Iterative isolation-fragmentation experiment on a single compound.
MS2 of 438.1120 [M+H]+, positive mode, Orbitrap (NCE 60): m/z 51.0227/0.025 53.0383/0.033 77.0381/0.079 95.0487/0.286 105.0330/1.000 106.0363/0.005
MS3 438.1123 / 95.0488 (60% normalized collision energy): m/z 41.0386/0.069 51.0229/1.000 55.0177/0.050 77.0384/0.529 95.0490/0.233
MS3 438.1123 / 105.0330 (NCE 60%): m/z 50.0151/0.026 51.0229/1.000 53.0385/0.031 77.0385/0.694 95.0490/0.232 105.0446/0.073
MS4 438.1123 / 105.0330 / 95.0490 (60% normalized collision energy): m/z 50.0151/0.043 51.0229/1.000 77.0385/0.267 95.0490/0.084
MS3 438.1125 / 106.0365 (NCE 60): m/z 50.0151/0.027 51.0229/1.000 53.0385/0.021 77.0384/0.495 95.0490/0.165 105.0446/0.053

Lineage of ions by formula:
C22H20N3O5S+, minus C15H15N3O4S gives C7H5O+
Question: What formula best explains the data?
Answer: C22H19N3O5S
Question: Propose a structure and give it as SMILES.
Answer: COc1cc(NC2=NS(=O)(=O)c3ccccc32)c(OC)cc1NC(=O)c1ccccc1
